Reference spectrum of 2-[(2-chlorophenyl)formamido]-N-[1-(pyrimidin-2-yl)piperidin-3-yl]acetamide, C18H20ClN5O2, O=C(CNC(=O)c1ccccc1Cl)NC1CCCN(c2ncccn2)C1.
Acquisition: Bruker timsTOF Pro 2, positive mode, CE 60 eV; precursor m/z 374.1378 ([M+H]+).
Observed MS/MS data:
INTENSE, > 30 % at m/z 138.995, 134.072, 111.000, 162.103, 108.056.
MODERATE, 5–30 % at m/z 79.029.
